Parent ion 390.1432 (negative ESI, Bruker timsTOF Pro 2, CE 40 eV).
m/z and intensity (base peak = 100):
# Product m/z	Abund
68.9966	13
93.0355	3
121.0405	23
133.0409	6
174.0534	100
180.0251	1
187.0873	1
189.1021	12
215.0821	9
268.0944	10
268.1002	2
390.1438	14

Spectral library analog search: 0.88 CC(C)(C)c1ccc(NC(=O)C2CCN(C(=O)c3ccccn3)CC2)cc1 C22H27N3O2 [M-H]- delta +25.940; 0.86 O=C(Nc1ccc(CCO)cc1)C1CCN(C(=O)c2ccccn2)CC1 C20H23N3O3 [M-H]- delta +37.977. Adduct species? [M-H]-. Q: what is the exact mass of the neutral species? 391.1508. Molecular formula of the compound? C20H20F3N3O2. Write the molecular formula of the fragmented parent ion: C20H19F3N3O2-. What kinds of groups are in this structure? amide; benzene ring; pyridine; piperidine; trifluoromethyl. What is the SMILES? O=C(Nc1ccc(CC(F)(F)F)cc1)C1CCN(C(=O)c2ccccn2)CC1.
